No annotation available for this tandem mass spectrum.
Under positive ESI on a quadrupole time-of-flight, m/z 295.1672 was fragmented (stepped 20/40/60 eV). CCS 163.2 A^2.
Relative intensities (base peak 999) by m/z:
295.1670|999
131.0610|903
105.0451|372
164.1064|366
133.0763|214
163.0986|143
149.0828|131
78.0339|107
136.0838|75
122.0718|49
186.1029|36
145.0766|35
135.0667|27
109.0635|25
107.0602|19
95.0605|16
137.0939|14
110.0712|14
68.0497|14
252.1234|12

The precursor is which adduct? [M+H]+
Predicted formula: C16H18N6
Structure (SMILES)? n1nc(C2CC2)n2c1CN(Cc1cn3ccccc3n1)CC2
